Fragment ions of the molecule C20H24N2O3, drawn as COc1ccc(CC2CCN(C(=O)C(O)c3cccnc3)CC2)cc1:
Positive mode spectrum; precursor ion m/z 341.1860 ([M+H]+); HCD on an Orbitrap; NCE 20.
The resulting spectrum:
341.186 100
108.044 16
295.181 15
234.149 9
206.154 7
204.138 4
